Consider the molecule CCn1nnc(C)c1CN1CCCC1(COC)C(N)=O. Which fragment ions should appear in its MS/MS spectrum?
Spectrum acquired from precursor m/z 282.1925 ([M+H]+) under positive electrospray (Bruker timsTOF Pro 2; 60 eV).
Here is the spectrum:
major (30-100%)	82.066	114.092
moderate (5-30%)	67.043	80.051	84.057	85.066	86.061	96.057
